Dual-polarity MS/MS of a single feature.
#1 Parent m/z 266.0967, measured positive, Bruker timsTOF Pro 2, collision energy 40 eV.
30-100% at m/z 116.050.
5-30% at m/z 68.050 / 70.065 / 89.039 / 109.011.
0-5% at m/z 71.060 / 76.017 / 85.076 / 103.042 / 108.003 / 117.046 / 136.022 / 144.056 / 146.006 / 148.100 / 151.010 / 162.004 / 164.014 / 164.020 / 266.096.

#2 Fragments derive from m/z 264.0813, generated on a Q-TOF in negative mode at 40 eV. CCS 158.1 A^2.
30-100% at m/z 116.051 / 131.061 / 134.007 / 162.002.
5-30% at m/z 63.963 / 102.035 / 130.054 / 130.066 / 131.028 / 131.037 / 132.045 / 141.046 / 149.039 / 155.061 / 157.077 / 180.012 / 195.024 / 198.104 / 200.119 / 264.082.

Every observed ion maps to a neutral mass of 265.0894 from 266.0967 as [M+H]+; 265.0886 from 264.0813 as [M-H]-.
Formula	C12H15N3O2S
Fragments	from the [M-H]- precursor, 195.024 C8H7N2O2S-; 162.002 C8H4NOS-; 149.039 C4H9N2O2S-; 134.007 C7H4NS-; 116.051 C8H6N-
Smiles	Cc1ccc(C#N)cc1S(=O)(=O)NC1CCNC1
